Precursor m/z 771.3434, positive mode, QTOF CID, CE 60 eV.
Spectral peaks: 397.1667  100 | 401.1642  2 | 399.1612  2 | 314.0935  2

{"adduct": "[2M+Na]+", "formula": "C19H26N4O2S", "rdbe": "9", "smiles": "CCOc1ccccc1C(=O)N1CCN(c2nnc(C(C)(C)C)s2)CC1", "name": "1-(5-tert-butyl-1,3,4-thiadiazol-2-yl)-4-(2-ethoxybenzoyl)piperazine"}
